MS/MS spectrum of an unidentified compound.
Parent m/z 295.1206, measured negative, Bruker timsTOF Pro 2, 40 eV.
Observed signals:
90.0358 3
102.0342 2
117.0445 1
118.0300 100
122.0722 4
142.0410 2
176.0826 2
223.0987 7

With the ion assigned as [M-H]-, the free molecule has mass 295.1206 + 1.0073 = 296.1279.
Only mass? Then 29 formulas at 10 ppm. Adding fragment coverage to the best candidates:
C16H16N4O2 +1.9 ppm, 100%
C14H21N2O3P -3.7 ppm, 100%
C15H21ClN2O2 -4.3 ppm, 100%
Tied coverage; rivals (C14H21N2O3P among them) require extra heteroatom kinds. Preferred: C16H16N4O2, +1.9 ppm, RDBE 11.
What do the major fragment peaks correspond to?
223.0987 C13H11N4-, loss of C3H4O2
122.0722 C6H8N3-, loss of C10H7NO2
118.0300 C7H4NO-, loss of C9H11N3O
Matched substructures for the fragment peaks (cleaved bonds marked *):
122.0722 *Nc1cc(C2CC2)n[nH]1
118.0300 *Oc1ccc(C#N)cc1
Compound: CC(Oc1ccc(C#N)cc1)C(=O)Nc1cc(C2CC2)n[nH]1; Formula: C16H16N4O2
